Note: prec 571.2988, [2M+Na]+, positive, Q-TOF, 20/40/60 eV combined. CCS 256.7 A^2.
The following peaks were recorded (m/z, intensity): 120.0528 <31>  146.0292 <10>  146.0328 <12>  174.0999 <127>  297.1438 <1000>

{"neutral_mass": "274.1542", "formula": "C13H18N6O", "fragments": "297.1438 C13H18N6NaO+, 174.0999 C8H13N3Na+, 120.0528 C4H7N3Na+", "smiles": "Cn1ccc(NC(=O)Nc2cc(C3CCCC3)[nH]n2)n1"}
